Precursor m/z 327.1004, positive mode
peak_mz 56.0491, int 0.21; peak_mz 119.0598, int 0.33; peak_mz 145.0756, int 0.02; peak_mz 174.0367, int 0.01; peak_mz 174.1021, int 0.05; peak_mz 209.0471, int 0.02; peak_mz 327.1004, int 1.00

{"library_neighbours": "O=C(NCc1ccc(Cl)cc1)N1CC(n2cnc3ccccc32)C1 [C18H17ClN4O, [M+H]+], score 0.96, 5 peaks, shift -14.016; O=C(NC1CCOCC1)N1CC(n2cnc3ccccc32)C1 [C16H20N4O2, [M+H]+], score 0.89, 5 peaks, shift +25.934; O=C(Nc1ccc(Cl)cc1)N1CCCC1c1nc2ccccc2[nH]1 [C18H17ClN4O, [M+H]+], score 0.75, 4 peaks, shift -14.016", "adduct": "[M+H]+", "formula": "C17H15ClN4O", "precursor_ion": "C17H16ClN4O+", "smiles": "c1(Cl)cccc(NC(=O)N2CC(n3cnc4ccccc43)C2)c1", "instrument": "Orbitrap ID-X", "collision_energy": "NCE 20%"}
